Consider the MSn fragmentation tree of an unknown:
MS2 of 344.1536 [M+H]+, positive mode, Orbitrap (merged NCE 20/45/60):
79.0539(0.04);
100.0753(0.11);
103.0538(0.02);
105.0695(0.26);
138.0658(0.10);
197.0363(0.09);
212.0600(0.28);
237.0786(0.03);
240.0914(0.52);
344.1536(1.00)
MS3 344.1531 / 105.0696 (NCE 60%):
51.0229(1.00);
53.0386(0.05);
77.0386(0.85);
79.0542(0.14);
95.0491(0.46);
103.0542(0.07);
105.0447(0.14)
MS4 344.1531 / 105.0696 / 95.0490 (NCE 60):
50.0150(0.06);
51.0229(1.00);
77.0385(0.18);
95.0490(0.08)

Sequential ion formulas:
C17H22N5OS+, minus C9H13N5OS gives C8H9+
formula	C17H21N5OS
smiles	CCn1c(SCCc2ccccc2)nnc1-c1cn(C)nc1OC
